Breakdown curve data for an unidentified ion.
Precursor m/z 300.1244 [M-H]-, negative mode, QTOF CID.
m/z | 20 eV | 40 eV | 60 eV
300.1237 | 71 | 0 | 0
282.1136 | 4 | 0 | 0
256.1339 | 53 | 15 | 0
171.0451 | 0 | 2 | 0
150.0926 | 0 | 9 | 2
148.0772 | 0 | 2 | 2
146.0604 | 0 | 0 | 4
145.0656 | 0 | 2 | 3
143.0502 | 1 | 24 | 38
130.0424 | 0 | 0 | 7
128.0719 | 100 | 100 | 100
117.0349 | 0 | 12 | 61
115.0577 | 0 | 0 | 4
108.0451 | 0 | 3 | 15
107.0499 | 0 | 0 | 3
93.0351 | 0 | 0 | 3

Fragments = 256.1339 C16H18NO2-; 143.0502 C10H7O-; 128.0719 C6H10NO2-; 117.0349 C8H5O-; 108.0451 C6H6NO-
Formula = C17H19NO4
Smiles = O=C(O)C1CCCCN1C(=O)CCc1cc2ccccc2o1
Name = 1-[3-(1-benzofuran-2-yl)propanoyl]piperidine-2-carboxylic acid
